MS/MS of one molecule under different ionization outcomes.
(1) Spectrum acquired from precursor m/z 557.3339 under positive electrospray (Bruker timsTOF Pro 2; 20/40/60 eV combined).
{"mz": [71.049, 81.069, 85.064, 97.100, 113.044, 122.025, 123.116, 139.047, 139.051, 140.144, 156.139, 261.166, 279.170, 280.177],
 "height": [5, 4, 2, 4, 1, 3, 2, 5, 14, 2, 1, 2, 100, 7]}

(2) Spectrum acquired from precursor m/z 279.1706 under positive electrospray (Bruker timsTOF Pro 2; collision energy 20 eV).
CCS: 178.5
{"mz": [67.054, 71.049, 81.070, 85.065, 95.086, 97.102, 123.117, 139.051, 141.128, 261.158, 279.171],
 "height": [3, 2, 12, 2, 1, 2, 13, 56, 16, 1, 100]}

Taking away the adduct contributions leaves 278.1633 from 557.3339 as [2M+H]+, 278.1633 from 279.1706 as [M+H]+.
Question: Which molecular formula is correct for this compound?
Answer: C15H22N2O3
Question: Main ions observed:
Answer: from the [2M+H]+ precursor, 279.170 C15H23N2O3+; 139.051 C6H7N2O2+; 97.100 C7H13+; 81.069 C6H9+; 71.049 C4H7O+
Question: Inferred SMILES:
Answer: CC(C)CC1OCCCC1NC(=O)c1cc[nH]c(=O)c1
